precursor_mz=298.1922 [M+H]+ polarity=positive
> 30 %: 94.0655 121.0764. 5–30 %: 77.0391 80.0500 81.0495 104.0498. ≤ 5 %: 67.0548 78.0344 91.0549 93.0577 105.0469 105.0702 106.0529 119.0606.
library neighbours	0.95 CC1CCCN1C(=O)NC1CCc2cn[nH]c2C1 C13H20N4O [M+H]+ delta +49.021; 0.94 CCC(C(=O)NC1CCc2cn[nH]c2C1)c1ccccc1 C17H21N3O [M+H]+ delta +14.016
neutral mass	297.1841
formula	C18H23N3O
smiles	CC(C)(C)c1cccc(C(=O)NC2CCc3cn[nH]c3C2)c1
instrument	Bruker timsTOF Pro 2
collision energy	60 eV
ccs	184.4
